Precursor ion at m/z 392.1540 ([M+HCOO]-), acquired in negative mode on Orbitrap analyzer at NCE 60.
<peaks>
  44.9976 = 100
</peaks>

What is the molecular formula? C19H25NO3S
Annotation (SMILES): COc1ccc(CCC(=O)NCCC(CCO)c2cccs2)cc1
